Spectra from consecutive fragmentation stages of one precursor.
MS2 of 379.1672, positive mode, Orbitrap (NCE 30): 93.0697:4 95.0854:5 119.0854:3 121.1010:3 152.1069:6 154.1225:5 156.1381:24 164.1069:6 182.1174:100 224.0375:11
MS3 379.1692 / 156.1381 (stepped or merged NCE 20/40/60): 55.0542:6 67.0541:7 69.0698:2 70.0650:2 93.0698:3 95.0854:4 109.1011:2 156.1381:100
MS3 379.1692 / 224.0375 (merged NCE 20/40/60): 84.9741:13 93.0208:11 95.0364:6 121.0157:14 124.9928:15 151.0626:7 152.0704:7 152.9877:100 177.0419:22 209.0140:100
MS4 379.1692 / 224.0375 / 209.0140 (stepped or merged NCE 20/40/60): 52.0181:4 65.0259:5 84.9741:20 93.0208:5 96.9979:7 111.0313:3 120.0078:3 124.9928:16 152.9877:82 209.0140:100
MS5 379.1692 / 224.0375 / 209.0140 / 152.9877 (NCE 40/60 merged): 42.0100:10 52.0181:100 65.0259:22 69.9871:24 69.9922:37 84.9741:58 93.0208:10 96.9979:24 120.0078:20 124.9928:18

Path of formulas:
C19H27N2O4S+, minus C10H9NO3S gives C9H18NO+
C19H27N2O4S+, minus C9H17NO gives C10H10NO3S+, minus CH3 gives C9H7NO3S+, minus C3H4O gives C6H3NO2S+
What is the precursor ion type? [M+H]+
What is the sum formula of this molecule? C19H26N2O4S
What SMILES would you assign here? c12cc(SC)c(NC(=O)N3CCC(C4CCOCC4)C3)cc1OCCO2
